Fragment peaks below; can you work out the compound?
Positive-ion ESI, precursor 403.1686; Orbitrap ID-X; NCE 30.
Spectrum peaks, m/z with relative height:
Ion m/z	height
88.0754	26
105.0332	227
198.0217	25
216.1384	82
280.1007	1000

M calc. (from [M+H]+): 403.1686 - 1.0073 = 402.1613 Da
For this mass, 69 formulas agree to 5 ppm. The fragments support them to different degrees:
C21H26N2O4S 0.0 ppm, 100%
C19H28F2N2OS2 +0.5 ppm, 100%
C19H20F2N6O2 -0.6 ppm, 100%
C14H26N8O2S2 -1.7 ppm, 100%
C22H19FN6O +2.2 ppm, 100%
The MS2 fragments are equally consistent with C21H26N2O4S and with C19H20F2N6O2; C21H26N2O4S is the formula (0.0 ppm, RDBE 10).
Here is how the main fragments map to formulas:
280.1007 C14H18NO3S+, loss of C7H9NO
105.0332 C7H5O+, loss of C14H22N2O3S; benzoyl
Bond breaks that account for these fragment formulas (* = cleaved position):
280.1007 *C(=O)c1ccc(S(=O)(=O)N(C)C2CCCCC2)cc1
105.0332 *c1ccccc1OC
In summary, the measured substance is COc1ccccc1NC(=O)c1ccc(S(=O)(=O)N(C)C2CCCCC2)cc1, of composition C21H26N2O4S.
